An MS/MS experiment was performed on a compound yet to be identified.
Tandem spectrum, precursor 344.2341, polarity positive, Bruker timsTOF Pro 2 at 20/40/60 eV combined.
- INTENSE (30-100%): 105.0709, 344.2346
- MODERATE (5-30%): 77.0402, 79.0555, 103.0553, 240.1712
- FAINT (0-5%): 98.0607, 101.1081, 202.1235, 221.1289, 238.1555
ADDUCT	[M+H]+
FORMULA	C20H29N3O2
SMILES	Cc1ccccc1CN1CCCN(C(=O)CC2CCCC(=O)N2)CC1
